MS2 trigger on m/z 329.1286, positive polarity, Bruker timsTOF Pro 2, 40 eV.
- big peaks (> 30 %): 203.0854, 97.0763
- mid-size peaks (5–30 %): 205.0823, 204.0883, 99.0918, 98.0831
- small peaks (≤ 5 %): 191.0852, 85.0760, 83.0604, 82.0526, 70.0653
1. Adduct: [M+H]+
2. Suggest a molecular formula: C13H20N4O4S
3. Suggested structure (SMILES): Cc1cc(NC(=O)CN2CCN(S(=O)(=O)C3CC3)CC2)no1
